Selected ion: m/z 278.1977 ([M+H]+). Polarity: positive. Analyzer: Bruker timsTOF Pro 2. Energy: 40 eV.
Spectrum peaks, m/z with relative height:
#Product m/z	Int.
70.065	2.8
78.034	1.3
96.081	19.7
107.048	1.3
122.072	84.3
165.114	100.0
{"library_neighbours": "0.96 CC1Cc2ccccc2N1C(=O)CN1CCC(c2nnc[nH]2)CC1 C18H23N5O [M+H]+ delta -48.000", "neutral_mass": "277.1903", "candidate_formulas": "C14H23N5O (+0.6 ppm), C12H28N3O2P (-5.4 ppm), C13H27NO5 (+5.4 ppm); 6 CHNOPSFCl formulas within 10 ppm", "formula": "C14H23N5O", "groups": "amide, tertiary amine, piperidine", "smiles": "O=C(CN1CCC(c2ncn[nH]2)CC1)N1CCCCC1"}
